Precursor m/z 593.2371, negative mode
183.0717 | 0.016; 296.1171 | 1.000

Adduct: [2M-H]-
Formula: C15H15N5O2
Precursor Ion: C30H29N10O4-
Instrument: Bruker timsTOF Pro 2
Collision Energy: 20 eV
Ccs: 229.5
